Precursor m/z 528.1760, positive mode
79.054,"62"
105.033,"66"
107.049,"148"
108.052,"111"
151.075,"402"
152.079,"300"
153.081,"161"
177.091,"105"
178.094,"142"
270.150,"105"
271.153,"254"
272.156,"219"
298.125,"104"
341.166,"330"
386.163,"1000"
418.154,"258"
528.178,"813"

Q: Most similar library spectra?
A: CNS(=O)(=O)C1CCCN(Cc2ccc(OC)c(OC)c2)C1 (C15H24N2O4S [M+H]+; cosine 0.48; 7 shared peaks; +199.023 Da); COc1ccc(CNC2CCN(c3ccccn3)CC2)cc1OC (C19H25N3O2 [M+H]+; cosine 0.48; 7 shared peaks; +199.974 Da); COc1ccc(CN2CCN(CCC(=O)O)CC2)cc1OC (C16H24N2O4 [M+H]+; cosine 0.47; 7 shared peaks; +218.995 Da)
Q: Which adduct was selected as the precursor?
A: [M]+
Q: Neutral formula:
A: C29H26N3O7+
Q: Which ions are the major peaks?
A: 341.166 C23H21N2O+; 107.049 C7H7O+; 105.033 C7H5O+
Q: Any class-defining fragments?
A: 105.033 = benzoyl
Q: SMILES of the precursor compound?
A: CN(C)c1ccc2c(-c3ccc(C(=O)ON4C(=O)CCC4=O)cc3C(=O)O)c3ccc(=[N+](C)C)cc-3oc2c1
Q: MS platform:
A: Orbitrap ID-X, MSn scans merged into one pseudo-MS2
Q: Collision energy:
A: stepped or merged NCE 20/40/45/60
